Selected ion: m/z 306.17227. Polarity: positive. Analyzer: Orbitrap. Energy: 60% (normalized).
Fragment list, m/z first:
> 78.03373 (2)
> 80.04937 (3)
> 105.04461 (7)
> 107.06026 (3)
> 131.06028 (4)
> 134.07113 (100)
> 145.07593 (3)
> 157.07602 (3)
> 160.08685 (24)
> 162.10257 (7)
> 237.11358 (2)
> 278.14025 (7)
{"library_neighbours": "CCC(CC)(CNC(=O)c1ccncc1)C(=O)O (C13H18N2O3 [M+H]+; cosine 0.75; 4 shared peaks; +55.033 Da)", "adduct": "[M+H]+", "candidate_formulas": "C15H20FN5O (-0.6 ppm), C15H28FNS2 (+0.9 ppm), C17H24ClN3 (-2.9 ppm), C18H19N5 (+3.1 ppm), C12H21F2N5O2 (-4.4 ppm); 9 CHNOPSFCl formulas within 5 ppm", "formula": "C18H19N5", "precursor_ion": "C18H20N5+", "fragments": "278.14025 C16H16N5+; 162.10257 C9H12N3+; 160.08685 C9H10N3+; 134.07113 C7H8N3+; 105.04461 C6H5N2+", "smiles": "c1ccc2c(c1)ncn2C1CN(c2cc(C3CCC3)ncn2)C1"}
